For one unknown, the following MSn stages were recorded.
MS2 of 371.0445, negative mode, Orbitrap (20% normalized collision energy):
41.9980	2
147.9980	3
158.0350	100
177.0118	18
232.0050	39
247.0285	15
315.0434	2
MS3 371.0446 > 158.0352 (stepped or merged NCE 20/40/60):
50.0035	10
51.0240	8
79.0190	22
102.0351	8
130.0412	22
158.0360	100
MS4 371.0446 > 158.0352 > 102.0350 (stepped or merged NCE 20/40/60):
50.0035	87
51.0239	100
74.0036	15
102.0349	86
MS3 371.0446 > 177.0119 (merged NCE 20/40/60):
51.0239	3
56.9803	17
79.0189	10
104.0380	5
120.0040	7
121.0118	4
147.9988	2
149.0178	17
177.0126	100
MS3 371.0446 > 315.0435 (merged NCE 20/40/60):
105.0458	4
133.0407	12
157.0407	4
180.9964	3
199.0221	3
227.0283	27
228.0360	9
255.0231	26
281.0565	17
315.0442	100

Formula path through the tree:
C16H11N4O5S- -(CN2O)-> C15H11N2O4S-
What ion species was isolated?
[M-H]-
Identify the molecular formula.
C16H12N4O5S
Tentative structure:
COC(=O)c1ccc(CSc2n[nH]c(=O)c3cc(-c4ccco4)nn23)o1
Name:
METHYL 5-({[2-(FURAN-2-YL)-4-OXO-4H,5H-PYRAZOLO[1,5-D][1,2,4]TRIAZIN-7-YL]SULFANYL}METHYL)FURAN-2-CARBOXYLATE
